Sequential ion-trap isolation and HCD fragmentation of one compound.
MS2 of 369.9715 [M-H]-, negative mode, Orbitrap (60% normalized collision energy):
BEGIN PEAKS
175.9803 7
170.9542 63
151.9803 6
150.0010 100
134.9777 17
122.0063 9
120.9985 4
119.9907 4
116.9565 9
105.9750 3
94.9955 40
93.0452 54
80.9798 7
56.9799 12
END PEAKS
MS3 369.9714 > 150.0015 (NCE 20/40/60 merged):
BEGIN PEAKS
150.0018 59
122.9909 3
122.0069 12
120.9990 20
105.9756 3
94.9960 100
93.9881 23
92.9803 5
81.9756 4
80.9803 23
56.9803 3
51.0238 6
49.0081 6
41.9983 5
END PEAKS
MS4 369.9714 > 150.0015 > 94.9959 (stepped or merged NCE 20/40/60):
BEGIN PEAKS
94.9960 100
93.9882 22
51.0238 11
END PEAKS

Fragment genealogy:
C13H9ClN3O4S2- -(C6H5ClN2O3S)-> C7H4NOS- -(C2HNO)-> C5H3S-
{"formula": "C13H10ClN3O4S2", "smiles": "CN1C(C(=O)Nc2ccccn2)=C(O)c2sc(Cl)cc2S1(=O)=O", "name": "Lornoxicam"}
